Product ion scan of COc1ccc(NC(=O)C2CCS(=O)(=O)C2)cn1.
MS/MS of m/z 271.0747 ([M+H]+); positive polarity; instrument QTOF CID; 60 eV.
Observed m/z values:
```
	81.046(4) "C4H5N2+"
	82.053(24) "C4H6N2+"
	92.050(7) "C6H6N+"
	93.046(5) "C5H5N2+"
	94.029(4) "C5H4NO+"
	109.040(11) "C5H5N2O+"
	110.048(100) "C5H6N2O+"
	111.032(3)
	119.061(7) "C7H7N2+"
	124.064(3) "C6H8N2O+"
	125.072(13) "C6H9N2O+"
	136.028(4) "C6H4N2O2+"
	147.057(16) "C8H7N2O+"
	151.050(6) "C7H7N2O2+"
	164.059(6) "C8H8N2O2+"
	179.082(10) "C9H11N2O2+"
```
